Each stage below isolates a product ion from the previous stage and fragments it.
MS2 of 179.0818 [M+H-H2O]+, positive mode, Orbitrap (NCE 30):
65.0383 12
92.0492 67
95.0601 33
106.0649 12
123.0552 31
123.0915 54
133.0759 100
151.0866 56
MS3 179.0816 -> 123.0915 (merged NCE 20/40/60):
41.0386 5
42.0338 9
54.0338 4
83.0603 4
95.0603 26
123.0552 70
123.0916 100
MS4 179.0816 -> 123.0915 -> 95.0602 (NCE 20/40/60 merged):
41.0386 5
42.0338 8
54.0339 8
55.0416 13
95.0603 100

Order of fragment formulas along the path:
C9H11N2O2+ -(C2O2)-> C7H11N2+ -(C2H4)-> C5H7N2+
formula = C9H12N2O3
smiles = Cn1cc(C(=O)O)c(C2CCOC2)n1
